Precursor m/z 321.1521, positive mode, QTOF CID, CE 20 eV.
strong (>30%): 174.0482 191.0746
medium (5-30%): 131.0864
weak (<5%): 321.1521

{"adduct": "[M+H]+", "neutral_mass": "320.1449", "precursor_ion": "C16H19F2N4O+", "fragments": "191.0746 C6H9F2N4O+, 174.0482 C6H6F2N3O+", "formula": "C16H18F2N4O", "rdbe": "9", "groups": "urea, benzene ring, pyrazole", "smiles": "CC1(NC(=O)Nc2ccn(CC(F)F)n2)Cc2ccccc2C1"}
